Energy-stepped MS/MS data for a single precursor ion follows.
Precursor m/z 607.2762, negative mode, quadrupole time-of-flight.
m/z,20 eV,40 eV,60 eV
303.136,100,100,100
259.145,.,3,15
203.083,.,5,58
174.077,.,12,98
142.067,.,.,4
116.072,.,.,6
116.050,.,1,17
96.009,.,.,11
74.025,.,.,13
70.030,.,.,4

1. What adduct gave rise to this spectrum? [2M-H]-
2. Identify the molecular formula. C16H20N2O4
3. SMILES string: c12ccccc1c(CC(NC(=O)COC(C)C)C(=O)O)c[nH]2
